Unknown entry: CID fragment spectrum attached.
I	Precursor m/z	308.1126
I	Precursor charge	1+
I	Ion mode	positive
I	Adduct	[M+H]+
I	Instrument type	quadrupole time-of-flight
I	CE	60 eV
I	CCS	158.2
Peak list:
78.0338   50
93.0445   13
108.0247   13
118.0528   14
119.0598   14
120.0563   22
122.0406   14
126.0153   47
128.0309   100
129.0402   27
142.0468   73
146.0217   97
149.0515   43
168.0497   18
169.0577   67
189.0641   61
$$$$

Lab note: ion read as [M+H]+, so M = 308.1126 - 1.0073 = 307.1053 Da.
The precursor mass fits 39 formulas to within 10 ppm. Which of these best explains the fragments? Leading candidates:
C11H13F4N5O -1.0 ppm, 100%
C9H18N5O5P +2.5 ppm, 96%
C14H12F3N5 +2.7 ppm, 100%
C13H17ClF3N3 -3.2 ppm, 94%
C11H16F3N5S -8.2 ppm, 100%
Parsimony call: C14H12F3N5 (+2.7 ppm, RDBE 10) beats C11H13F4N5O, which covers the fragments equally but needs more heteroatom kinds.
What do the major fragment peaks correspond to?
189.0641 C8H8F3N2+, loss of C6H5N3
169.0577 C8H7F2N2+, loss of C6H6FN3
146.0217 C6H3F3N+, loss of C8H10N4
142.0468 C7H6F2N+, loss of C7H7FN4
128.0309 C6H4F2N+, loss of C8H9FN4
126.0153 C6H2F2N+, loss of C8H11FN4
78.0338 C5H4N+, loss of C9H9F3N4
Fragments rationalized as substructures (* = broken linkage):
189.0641 *CN(C)c1cccc(C(F)(F)F)n1
146.0217 *c1cccc(C(F)(F)F)n1
78.0338 *c1cccc(*)n1
Confirmed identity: N-methyl-N-({[1,2,4]triazolo[4,3-a]pyridin-3-yl}methyl)-6-(trifluoromethyl)pyridin-2-amine, C14H12F3N5, CN(Cc1nnc2ccccn12)c1cccc(C(F)(F)F)n1
